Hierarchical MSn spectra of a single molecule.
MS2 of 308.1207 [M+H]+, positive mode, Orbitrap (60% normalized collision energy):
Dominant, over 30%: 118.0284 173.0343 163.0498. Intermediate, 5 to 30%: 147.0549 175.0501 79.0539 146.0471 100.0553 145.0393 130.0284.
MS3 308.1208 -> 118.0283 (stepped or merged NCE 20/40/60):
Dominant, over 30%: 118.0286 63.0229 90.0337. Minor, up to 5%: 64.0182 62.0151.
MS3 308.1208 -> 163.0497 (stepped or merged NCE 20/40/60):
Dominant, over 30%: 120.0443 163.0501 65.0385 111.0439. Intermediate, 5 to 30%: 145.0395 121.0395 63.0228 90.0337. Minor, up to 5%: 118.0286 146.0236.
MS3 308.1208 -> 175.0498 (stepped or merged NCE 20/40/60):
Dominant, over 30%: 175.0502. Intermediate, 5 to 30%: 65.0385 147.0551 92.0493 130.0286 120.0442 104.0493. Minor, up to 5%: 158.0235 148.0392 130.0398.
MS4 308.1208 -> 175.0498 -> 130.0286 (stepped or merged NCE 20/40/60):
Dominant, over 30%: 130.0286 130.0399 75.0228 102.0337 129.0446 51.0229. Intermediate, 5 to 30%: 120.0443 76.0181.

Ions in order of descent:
C15H16F2N3O2+ -(C6H9F2N)-> C9H7N2O2+ -(CH3NO)-> C8H4NO+
- Neutral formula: C15H15F2N3O2
- Connectivity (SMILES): O=C(c1ccc2c(=O)[nH]cnc2c1)N1CCC(C(F)F)CC1
